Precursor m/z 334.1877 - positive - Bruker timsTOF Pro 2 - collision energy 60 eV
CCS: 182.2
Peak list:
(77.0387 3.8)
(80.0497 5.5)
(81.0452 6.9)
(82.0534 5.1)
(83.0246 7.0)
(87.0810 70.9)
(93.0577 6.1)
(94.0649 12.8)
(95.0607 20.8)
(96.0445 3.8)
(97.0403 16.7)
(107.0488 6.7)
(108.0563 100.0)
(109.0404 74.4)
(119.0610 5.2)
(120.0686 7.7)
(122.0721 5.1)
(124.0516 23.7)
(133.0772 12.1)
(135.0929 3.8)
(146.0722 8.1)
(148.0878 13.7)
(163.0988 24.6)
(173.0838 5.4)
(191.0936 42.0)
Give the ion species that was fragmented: [M+H]+
Give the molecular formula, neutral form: C16H23N5O3
Putative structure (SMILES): CCC(C)(OC)C(=O)N1CC(C)(c2nnc(-c3cn(C)cn3)o2)C1
Chemical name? 2-methoxy-2-methyl-1-{3-methyl-3-[5-(1-methyl-1H-imidazol-4-yl)-1,3,4-oxadiazol-2-yl]azetidin-1-yl}butan-1-one
